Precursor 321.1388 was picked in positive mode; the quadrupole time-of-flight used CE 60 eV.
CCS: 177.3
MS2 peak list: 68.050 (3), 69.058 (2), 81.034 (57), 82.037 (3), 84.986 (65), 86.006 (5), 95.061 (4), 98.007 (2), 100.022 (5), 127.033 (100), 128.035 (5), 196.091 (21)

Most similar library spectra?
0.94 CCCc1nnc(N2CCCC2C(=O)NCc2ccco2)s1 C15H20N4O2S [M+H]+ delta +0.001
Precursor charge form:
[M+H]+
Formulas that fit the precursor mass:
C15H20N4O2S (+2.6 ppm), C10H21ClN8S (+5.3 ppm), C12H21F5N2S (-9.5 ppm); 48 CHNOPSFCl formulas within 10 ppm
What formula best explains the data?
C15H20N4O2S
Anyone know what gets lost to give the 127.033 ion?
C10H14N2O2
Assigned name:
N-[(furan-2-yl)methyl]-1-[5-(propan-2-yl)-1,3,4-thiadiazol-2-yl]pyrrolidine-2-carboxamide
Please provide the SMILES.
C1CCN(c2nnc(C(C)C)s2)C1C(=O)NCc1ccco1
